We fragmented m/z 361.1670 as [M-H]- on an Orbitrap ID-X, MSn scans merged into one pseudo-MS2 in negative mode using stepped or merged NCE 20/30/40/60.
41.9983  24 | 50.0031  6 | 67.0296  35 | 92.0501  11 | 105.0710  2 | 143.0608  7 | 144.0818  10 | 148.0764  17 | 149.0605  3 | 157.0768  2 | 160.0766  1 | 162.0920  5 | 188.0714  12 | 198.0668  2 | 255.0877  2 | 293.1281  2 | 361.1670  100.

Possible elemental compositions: C21H22N4O2 (0.0 ppm), C11H28F2N6OS2 (+2.4 ppm), C17H31Cl2F3 (-3.4 ppm), C20H26O6 (+3.7 ppm), C19H27N2O3P (-4.6 ppm); 33 CHNOPSFCl formulas within 5 ppm. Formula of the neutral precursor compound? C21H22N4O2. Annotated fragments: 188.0714 C11H10NO2-, 148.0764 C9H10NO-, 144.0818 C10H10N-, 67.0296 C3H3N2-, 41.9983 CNO-. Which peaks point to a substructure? 41.9983 = cyanate. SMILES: Cc1cc(C)cc(C(=O)NCC(=O)NCc2ccccc2-n2ccnc2)c1.
